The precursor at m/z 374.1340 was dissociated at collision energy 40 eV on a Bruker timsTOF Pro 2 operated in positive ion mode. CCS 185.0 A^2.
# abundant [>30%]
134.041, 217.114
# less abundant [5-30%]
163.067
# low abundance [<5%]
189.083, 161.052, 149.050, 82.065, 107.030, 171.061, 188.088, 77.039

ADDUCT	[M+H]+
NEUTRAL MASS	373.1260
FORMULA	C19H20FN3O2S
SMILES	N#Cc1ccc(F)c(CN2CCC(NS(=O)(=O)c3ccccc3)CC2)c1
